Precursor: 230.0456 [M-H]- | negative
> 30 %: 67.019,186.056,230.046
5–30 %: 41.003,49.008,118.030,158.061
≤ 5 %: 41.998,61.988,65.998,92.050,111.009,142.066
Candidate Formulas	C12H9NO4 (-1.2 ppm), C7H9F4NO3 (+4.4 ppm), C13H10FNS (+4.7 ppm); 7 CHNOPSFCl formulas within 5 ppm
Formula	C12H9NO4
Fragments	186.056 C11H8NO2-, 67.019 C4H3O-, 49.008 C4H-
Neutral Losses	CO2 (carbon dioxide) to 186.056
Smiles	O=C(Nc1ccccc1C(=O)O)c1ccco1
Name	2-(furan-2-amido)benzoic acid
Instrument	Orbitrap ID-X, MSn scans merged into one pseudo-MS2
Collision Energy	merged NCE 20/30/40/60
